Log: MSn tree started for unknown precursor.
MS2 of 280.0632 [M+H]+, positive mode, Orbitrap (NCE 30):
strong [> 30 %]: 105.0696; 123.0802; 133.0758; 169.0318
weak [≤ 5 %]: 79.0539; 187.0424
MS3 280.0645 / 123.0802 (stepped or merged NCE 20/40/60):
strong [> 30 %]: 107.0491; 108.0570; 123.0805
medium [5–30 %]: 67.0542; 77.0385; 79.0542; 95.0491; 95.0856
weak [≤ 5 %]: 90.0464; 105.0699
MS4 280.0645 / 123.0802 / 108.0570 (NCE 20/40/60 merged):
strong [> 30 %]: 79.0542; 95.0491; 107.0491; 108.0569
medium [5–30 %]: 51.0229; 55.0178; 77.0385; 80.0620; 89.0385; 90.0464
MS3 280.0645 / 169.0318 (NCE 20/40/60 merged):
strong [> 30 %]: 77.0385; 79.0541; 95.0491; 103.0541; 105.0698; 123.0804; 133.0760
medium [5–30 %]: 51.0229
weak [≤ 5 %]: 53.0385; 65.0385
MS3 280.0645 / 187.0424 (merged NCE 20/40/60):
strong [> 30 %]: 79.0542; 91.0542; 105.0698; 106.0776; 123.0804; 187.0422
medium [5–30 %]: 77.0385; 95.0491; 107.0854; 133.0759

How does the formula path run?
C13H14NO4S+, minus C5H5NO2 gives C8H9O2S+
Molecular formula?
C13H13NO4S
SMILES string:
c1(C)ccc(S(=O)(=O)NC(=O)c2ccco2)cc1C
